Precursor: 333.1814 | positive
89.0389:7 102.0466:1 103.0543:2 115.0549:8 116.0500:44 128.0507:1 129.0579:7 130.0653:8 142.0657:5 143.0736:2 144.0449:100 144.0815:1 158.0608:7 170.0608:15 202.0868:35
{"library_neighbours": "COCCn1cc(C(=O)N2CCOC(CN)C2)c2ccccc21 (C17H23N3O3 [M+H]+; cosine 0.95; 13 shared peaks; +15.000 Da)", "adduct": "[M+H]+", "candidate_formulas": "C18H24N2O4 (+1.6 ppm), C16H21FN6O (-5.9 ppm), C8H26Cl2N10 (+6.7 ppm), C8H23ClF2N10 (-6.8 ppm); 34 CHNOPSFCl formulas within 10 ppm", "formula": "C18H24N2O4", "diagnostic_ions": "130.0653 = indolylmethyl (quinolinium)", "smiles": "c1ccc2c(c1)c(C(=O)N1CCOC(COC)C1)cn2CCOC", "instrument": "Bruker timsTOF Pro 2", "collision_energy": "60 eV", "ccs": "177.8"}
